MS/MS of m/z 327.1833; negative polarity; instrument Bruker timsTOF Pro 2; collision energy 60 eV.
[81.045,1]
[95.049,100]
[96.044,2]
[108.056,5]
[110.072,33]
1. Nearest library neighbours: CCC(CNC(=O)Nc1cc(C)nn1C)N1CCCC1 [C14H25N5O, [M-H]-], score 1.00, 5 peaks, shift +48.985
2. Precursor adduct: [M-H]-
3. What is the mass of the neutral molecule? 328.1899
4. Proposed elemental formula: C18H24N4O2
5. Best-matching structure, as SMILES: COc1ccc(CC2CCCN2C(=O)Nc2cc(C)nn2C)cc1
